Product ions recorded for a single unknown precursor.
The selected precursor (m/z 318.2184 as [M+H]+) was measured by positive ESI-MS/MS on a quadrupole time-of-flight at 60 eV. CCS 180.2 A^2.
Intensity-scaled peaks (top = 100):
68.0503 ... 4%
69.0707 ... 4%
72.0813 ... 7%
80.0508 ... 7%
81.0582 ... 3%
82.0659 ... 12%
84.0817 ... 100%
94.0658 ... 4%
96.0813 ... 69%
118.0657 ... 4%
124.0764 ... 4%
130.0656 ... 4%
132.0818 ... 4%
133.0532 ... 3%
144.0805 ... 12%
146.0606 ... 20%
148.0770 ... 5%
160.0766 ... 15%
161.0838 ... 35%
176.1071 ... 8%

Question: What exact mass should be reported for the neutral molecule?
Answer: 317.2103
Question: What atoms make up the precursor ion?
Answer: C18H28N3O2+
Question: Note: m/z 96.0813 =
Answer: C6H10N+
Question: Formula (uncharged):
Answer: C18H27N3O2
Question: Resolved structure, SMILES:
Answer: COc1ccccc1NC1CCN(CC(=O)N(C)C2CC2)CC1
